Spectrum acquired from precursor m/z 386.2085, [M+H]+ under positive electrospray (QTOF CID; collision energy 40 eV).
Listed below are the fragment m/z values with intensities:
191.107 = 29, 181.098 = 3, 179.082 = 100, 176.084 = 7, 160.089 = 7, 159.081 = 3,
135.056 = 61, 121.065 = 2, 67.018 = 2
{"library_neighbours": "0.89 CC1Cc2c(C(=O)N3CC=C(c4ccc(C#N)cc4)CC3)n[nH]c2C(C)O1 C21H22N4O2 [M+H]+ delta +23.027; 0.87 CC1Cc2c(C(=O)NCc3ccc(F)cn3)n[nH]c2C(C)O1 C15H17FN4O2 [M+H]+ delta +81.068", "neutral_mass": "385.2002", "formula": "C21H27N3O4", "precursor_ion": "C21H28N3O4+", "fragments": "191.107 C12H15O2+; 181.098 C9H13N2O2+; 179.082 C9H11N2O2+; 160.089 C9H10N3+; 135.056 C7H7N2O+", "groups": "amide, methoxy, benzene ring, pyrazole", "smiles": "COc1cc(CC2CN(C(=O)c3n[nH]c4c3CC(C)OC4C)C2)cc(OC)c1"}
